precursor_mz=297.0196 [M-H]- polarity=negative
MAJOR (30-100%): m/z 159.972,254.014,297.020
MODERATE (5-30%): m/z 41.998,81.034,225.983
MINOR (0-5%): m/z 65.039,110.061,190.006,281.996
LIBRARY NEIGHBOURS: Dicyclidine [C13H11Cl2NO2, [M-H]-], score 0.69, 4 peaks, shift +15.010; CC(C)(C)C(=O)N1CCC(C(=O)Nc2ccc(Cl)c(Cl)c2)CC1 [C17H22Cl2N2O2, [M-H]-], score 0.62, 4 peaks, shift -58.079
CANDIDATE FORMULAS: C8H11FN2O7S (-0.7 ppm), C19H6O4 (+0.9 ppm), C12H6N6O2S (-1.4 ppm), C13H12Cl2N2O2 (-2.4 ppm), C6H9Cl2FN8O (+2.8 ppm); 33 CHNOPSFCl formulas within 5 ppm
FORMULA: C13H12Cl2N2O2
PRECURSOR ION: C13H11Cl2N2O2-
FRAGMENTS: 254.014 C12H10Cl2NO-, 159.972 C6H4Cl2N-, 41.998 CNO-
NEUTRAL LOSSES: CHNO (isocyanic acid) to 254.014
DIAGNOSTIC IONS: 41.998 = cyanate
GROUPS: imide, urea, benzene ring, aryl chloride
SMILES: CC1(C2CC2)NC(=O)N(c2cc(Cl)cc(Cl)c2)C1=O
INSTRUMENT: Orbitrap ID-X, MSn scans merged into one pseudo-MS2
COLLISION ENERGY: NCE 20/30/40/60 merged
